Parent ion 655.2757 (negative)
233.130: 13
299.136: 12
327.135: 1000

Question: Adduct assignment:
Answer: [2M-H]-
Question: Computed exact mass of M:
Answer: 328.1423
Question: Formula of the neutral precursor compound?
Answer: C18H20N2O4
Question: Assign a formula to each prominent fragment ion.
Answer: 327.135 C18H19N2O4-
Question: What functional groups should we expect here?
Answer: amide; phenol; benzene ring; piperazine; furan
Question: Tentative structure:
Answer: Cc1ccc(CC(=O)N2CCN(C(=O)c3ccco3)CC2)cc1O
Question: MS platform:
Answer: Bruker timsTOF Pro 2
Question: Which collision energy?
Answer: 40 eV
Question: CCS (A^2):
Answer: 239.1
